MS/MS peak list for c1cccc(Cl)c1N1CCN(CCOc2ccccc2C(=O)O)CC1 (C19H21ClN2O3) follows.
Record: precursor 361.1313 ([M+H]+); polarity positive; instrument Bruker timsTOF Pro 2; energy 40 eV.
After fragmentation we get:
(84.0819, 47);
(138.0115, 66);
(154.0424, 12);
(159.0921, 6);
(166.0427, 91);
(179.0377, 5);
(188.1314, 5);
(190.0870, 4);
(193.0535, 17);
(194.0616, 100);
(221.0854, 8);
(223.1004, 32)
Collision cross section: 183.7
